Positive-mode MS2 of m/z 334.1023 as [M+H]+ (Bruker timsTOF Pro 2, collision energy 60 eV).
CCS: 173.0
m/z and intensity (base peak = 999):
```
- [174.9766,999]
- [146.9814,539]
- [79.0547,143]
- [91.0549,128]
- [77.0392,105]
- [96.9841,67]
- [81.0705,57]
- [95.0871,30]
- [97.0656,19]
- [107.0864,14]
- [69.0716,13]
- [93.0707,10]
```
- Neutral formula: C15H18ClF2NO3
- Compound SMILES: O=C(NC(CCO)C1CCOCC1)c1cc(F)c(Cl)cc1F
- Library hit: 4-chloro-2,5-difluoro-N-[3-hydroxy-1-(oxan-4-yl)propyl]benzamide
